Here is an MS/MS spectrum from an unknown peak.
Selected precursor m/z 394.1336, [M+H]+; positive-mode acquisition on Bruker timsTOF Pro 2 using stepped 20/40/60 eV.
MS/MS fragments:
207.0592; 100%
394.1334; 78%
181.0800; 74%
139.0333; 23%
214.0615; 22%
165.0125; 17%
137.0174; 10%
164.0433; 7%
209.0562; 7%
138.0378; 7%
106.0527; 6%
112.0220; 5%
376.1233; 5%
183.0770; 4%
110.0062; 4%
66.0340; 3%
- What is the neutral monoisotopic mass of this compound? 393.1259
- Write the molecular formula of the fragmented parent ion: C20H20N5O2S+
- Peak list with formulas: 376.1233 C20H18N5OS+; 214.0615 C11H8N3O2+; 207.0592 C10H11N2OS+; 181.0800 C9H13N2S+; 165.0125 C7H5N2OS+; 139.0333 C6H7N2S+; 137.0174 C6H5N2S+
- Fragment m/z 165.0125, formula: C7H5N2OS+
- Which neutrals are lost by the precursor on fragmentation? H2O (water) to 376.1233
- Which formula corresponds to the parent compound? C20H19N5O2S
- RDB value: 14
- Which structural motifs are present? amide; benzene ring; thiophene; pyrazole
- Structure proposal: c1(Oc2cccnn2)cccc(NC(=O)c2cc3c(C(C)C)nn(C)c3s2)c1
